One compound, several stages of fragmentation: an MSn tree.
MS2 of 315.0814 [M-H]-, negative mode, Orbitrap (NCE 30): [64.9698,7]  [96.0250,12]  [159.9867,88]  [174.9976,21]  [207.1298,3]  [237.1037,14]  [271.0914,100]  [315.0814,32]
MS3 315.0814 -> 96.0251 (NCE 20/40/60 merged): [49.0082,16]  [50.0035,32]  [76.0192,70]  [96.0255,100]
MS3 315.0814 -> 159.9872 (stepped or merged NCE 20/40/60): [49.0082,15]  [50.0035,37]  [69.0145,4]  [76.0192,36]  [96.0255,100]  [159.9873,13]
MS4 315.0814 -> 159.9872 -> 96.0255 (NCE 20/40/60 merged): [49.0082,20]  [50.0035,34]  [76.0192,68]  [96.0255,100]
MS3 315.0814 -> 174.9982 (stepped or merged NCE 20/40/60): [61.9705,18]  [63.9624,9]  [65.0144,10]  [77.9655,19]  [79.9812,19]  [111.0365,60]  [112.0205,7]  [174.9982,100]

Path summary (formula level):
C13H16FN2O4S- -(C8H13NO4S)-> C5H3FN-
C13H16FN2O4S- -(C8H13NO2)-> C5H3FNO2S- -(O2S)-> C5H3FN-
C13H16FN2O4S- -(C8H12O2)-> C5H4FN2O2S-
{"formula": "C13H17FN2O4S", "smiles": "c1ncc(F)cc1S(=O)(=O)N1CCC(CC)(C(=O)O)CC1"}
